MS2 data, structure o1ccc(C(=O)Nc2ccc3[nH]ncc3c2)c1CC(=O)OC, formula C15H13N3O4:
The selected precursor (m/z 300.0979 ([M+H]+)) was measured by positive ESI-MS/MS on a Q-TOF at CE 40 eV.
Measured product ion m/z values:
# ABUNDANT (>30%)
109.029 [C6H5O2+], 139.039 [C7H7O3+]
# LESS ABUNDANT (5-30%)
111.045 [C6H7O2+], 135.008 [C7H3O3+], 172.051, 184.087 [C11H10N3+], 212.082 [C12H10N3O+], 240.078 [C13H10N3O2+]
# LOW ABUNDANCE (<5%)
81.034 [C5H5O+], 134.072 [C7H8N3+], 194.071 [C12H8N3+], 213.067, 223.050 [C13H7N2O2+], 223.075, 224.058 [C13H8N2O2+], 239.070
CCS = 176.2
